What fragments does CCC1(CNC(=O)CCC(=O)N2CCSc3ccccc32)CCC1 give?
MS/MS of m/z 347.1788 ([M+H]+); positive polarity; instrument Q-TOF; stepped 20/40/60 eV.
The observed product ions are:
moz:72.045 int:2 id:C3H6NO+ | moz:97.102 int:5 id:C7H13+ | moz:100.040 int:32 id:C4H6NO2+ | moz:136.023 int:2 id:C7H6NS+ | moz:150.002 int:4 id:C7H4NOS+
moz:152.054 int:4 id:C8H10NS+ | moz:196.135 int:100 id:C11H18NO2+ | moz:206.065 int:3 id:C11H12NOS+ | moz:234.059 int:28 id:C12H12NO2S+ | moz:347.180 int:2 id:C19H27N2O2S+
